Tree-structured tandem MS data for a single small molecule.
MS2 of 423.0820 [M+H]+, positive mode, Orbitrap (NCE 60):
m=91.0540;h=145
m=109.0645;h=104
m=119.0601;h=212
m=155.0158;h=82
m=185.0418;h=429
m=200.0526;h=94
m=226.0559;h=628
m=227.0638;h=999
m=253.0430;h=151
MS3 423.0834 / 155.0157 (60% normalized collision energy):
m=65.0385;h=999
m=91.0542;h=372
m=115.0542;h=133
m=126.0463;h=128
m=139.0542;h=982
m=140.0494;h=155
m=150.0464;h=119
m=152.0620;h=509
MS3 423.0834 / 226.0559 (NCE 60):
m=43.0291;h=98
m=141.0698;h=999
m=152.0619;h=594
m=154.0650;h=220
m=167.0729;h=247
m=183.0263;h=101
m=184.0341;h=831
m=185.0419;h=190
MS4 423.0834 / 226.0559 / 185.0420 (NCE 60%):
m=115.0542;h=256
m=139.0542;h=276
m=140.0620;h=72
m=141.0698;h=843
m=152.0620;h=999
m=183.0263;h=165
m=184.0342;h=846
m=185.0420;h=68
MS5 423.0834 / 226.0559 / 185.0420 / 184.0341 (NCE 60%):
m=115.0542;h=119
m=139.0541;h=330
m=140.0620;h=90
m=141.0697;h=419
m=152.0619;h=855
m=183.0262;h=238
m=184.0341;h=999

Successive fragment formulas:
C22H19N2O3S2+, minus C15H12N2OS gives C7H7O2S+
Which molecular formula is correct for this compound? C22H18N2O3S2. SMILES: c1(C)ccc(S(=O)(=O)CC(=O)Nc2nc(-c3ccc4ccccc4c3)cs2)cc1.
